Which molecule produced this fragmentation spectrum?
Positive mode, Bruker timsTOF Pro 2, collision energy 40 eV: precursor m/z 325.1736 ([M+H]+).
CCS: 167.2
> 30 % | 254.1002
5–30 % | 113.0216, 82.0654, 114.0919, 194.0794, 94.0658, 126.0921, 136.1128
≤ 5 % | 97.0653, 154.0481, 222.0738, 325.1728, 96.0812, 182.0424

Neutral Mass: 324.1661
Fragments: 254.1002 C10H15F3NO3+, 194.0794 C8H11F3NO+, 114.0919 C6H12NO+, 113.0216 C3H4F3O+, 82.0654 C5H8N+
Neutral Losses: C4H9N (pyrrolidine) to 254.1002
Formula: C14H23F3N2O3
Rdbe: 3
Smiles: COC1CC(CN2CCCC2)N(C(=O)COCC(F)(F)F)C1
